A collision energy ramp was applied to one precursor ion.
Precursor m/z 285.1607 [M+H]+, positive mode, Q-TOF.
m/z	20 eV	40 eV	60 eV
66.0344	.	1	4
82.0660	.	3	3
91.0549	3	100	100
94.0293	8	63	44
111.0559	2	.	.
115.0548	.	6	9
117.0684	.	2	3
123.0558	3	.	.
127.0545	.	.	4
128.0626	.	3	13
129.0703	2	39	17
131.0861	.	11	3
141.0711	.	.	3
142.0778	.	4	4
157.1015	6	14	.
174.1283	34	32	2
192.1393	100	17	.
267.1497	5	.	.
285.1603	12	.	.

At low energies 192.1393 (C12H18NO+) dominates the spectrum; 91.0549 (C7H7+) does so at high energies.
fragments	192.1393 C12H18NO+; 174.1283 C12H16N+; 157.1015 C12H13+; 131.0861 C10H11+; 129.0703 C10H9+; 128.0626 C10H8+; 94.0293 C5H4NO+; 91.0549 C7H7+
formula	C17H20N2O2
smiles	C(O)C1(Cc2ccccc2)CCCN1C(=O)c1ccc[nH]1
